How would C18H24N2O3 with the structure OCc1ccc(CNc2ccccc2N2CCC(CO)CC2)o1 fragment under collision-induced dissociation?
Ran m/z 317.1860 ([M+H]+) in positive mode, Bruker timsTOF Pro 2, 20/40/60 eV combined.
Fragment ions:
mass 317.187 i 0.06 / mass 207.149 i 0.14 / mass 206.142 i 0.13 / mass 205.134 i 0.09 / mass 130.066 i 0.02 / mass 121.077 i 0.03 / mass 119.061 i 0.05 / mass 111.045 i 1.00 / mass 108.068 i 0.03 / mass 83.050 i 0.31
